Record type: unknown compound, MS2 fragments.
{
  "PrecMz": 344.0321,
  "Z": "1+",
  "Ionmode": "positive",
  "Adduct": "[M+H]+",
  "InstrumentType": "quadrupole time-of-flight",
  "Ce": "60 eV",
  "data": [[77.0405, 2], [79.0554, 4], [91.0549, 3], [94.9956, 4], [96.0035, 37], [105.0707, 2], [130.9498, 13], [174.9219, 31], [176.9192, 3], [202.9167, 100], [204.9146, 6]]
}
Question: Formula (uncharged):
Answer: C14H18BrNO2S
Question: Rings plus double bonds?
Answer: 6
Question: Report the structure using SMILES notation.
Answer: Cc1cc(C(=O)N2CCC3(CO)CCCC23)c(Br)s1
